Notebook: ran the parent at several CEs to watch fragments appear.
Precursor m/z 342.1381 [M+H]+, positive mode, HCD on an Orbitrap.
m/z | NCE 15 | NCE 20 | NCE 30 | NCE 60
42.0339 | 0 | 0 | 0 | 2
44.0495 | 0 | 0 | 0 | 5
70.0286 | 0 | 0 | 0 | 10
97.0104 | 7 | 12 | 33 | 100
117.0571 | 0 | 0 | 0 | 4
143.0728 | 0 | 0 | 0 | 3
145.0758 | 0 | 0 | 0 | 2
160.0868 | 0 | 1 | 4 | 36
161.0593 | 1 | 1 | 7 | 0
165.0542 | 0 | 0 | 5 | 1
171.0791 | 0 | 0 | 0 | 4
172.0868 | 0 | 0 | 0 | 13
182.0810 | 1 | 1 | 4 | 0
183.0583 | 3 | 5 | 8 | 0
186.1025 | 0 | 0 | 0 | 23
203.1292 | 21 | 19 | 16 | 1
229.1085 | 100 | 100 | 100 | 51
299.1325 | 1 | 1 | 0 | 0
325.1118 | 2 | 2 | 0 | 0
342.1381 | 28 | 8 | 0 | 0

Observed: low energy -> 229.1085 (C12H13N4O+) base peak; high energy -> 97.0104 (C5H5S+) base peak.
Q: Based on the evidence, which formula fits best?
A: C17H19N5OS
Q: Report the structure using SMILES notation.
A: c1(-c2cc(C)n(CCNC(=O)NCc3cccs3)n2)cccnc1
